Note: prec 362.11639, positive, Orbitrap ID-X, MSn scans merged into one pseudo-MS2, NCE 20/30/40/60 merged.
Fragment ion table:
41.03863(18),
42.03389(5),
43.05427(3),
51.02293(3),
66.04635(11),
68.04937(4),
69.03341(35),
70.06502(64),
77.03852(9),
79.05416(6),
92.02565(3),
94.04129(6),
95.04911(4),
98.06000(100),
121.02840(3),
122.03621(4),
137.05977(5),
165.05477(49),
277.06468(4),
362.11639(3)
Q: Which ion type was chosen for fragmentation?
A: [M+H]+
Q: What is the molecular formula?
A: C17H19N3O4S
Q: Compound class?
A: Benzene and substituted derivatives / Methoxybenzenes
Q: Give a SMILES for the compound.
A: COc1ccc(C(=O)N(CN2CCCC2=O)c2nccs2)cc1OC
